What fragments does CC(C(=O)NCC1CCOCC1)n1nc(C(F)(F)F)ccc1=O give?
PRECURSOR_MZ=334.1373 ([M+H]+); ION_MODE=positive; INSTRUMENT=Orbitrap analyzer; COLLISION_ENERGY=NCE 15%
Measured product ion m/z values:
strong (above 30% of base peak): 219.037 [C8H6F3N2O2+]
medium (5-30%): 334.137 [C14H19F3N3O3+] 116.107 [C6H14NO+] 191.043 [C7H6F3N2O+]
weak (below 5%): 165.027 [C5H4F3N2O+] 170.117 [C9H16NO2+]
